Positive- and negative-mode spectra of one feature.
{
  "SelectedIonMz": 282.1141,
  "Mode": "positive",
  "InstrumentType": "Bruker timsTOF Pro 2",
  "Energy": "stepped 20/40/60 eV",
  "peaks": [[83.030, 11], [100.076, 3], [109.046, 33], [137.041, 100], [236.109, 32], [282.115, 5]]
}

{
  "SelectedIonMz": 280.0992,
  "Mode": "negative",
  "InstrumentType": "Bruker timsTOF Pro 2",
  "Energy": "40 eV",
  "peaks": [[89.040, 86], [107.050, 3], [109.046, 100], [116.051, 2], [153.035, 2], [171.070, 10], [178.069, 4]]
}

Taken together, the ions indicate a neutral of 281.1068 from 282.1141 as [M+H]+, 281.1065 from 280.0992 as [M-H]-.
1. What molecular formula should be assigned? C14H16FNO4
2. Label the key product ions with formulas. from the [M-H]- precursor, 178.069 C10H9FNO-; 109.046 C7H6F-; 89.040 C7H5-
3. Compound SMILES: Cc1ccc(F)c(C(=O)N2CCOC(C)(C(=O)O)C2)c1
